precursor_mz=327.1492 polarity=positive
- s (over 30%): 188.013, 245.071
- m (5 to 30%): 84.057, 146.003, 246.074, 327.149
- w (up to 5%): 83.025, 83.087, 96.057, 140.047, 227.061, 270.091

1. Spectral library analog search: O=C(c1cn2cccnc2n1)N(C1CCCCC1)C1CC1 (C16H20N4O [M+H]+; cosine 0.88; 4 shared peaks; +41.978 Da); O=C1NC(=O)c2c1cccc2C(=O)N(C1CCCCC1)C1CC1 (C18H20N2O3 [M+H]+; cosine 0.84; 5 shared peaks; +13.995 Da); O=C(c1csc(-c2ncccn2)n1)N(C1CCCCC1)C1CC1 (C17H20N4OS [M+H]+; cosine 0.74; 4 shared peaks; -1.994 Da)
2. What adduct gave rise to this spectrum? [M+H]+
3. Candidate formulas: C14H22N4O3S (+2.0 ppm), C20H23O2P (-5.0 ppm), C11H18N8O4 (-9.7 ppm); 43 CHNOPSFCl formulas within 10 ppm
4. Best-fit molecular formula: C14H22N4O3S
5. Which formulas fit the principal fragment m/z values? 245.071 C8H13N4O3S+; 146.003 C3H4N3O2S+; 84.057 C3H6N3+
6. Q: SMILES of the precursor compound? C1CCCC(n2c(C)nnc2S(=O)(=O)CC(=O)NC2CC2)C1
7. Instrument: Bruker timsTOF Pro 2
8. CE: 20/40/60 eV combined
9. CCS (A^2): 175.0
